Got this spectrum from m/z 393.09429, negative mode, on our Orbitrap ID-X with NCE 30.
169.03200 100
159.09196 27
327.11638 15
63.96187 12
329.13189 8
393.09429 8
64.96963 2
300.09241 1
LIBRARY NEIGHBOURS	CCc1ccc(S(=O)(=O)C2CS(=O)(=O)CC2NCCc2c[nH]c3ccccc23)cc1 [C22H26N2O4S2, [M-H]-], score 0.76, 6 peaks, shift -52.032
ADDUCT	[M-H]-
FORMULA	C18H22N2O4S2
FRAGMENTS	327.11638 C18H19N2O2S-, 169.03200 C8H9O2S-, 159.09196 C10H11N2-
SMILES	Cc1ccc(C)c(S(=O)(=O)Nc2ccc(N3CCCCS3(=O)=O)cc2)c1
